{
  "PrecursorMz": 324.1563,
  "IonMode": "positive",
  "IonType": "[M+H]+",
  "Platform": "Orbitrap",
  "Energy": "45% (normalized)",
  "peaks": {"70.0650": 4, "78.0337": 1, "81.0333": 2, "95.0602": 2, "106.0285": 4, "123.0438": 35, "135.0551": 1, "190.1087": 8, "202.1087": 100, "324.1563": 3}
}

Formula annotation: C16H17N7O. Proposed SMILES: O=C(NCc1nnc2ccc(N3CCCC3)nn12)c1ccncc1.
